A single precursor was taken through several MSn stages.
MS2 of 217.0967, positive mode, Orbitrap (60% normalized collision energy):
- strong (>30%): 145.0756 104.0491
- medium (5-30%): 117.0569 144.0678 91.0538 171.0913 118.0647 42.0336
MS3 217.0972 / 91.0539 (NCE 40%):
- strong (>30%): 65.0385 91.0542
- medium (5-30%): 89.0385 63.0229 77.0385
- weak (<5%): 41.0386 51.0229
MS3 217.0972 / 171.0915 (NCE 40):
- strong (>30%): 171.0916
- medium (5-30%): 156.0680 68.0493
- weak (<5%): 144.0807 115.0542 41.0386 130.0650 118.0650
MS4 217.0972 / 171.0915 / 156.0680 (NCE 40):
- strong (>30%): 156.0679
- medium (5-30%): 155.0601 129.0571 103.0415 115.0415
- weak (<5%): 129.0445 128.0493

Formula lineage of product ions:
C12H13N2O2+, minus CH2O2 gives C11H11N2+, minus CH3 gives C10H8N2+
- Precursor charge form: [M+H]+
- Assigned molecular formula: C12H12N2O2
- Compound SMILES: CC(C(=O)O)n1ccnc1-c1ccccc1
